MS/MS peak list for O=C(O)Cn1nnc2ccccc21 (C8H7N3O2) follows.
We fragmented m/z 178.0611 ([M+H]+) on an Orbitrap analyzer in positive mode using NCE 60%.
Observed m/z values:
65.0383 = 1.00 / 95.0489 = 0.70 / 120.0555 = 0.62 "C6H6N3+" / 86.0033 = 0.60 / 92.0493 = 0.30 / 104.0493 = 0.28 /
91.0414 = 0.26 / 77.0383 = 0.22 "C6H5+" / 51.0228 = 0.20 / 105.0445 = 0.19 / 53.0384 = 0.06 / 78.0462 = 0.06 /
80.0492 = 0.05 / 67.0540 = 0.04 / 94.0650 = 0.04
